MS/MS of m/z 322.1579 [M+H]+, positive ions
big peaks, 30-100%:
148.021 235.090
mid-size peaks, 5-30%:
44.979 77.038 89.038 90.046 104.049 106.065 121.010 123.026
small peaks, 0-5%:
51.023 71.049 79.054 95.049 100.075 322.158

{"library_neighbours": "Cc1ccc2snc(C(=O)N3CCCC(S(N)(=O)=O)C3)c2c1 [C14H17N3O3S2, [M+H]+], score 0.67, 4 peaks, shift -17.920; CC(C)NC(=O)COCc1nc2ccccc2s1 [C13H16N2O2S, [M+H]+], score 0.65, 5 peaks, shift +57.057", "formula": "C16H23N3O2S", "precursor_ion": "C16H24N3O2S+", "fragments": "235.090 C12H15N2OS+; 148.021 C8H6NS+; 106.065 C7H8N+", "diagnostic_ions": "77.038 = phenyl", "rdbe": "7", "smiles": "N(C(=O)CCC)C(=S)Nc1ccc(CN2CCOCC2)cc1", "name": "N-{[4-(morpholin-4-ylmethyl)phenyl]carbamothioyl}butanamide", "instrument": "Orbitrap ID-X, MSn scans merged into one pseudo-MS2", "collision_energy": "merged NCE 15/20/40/60"}
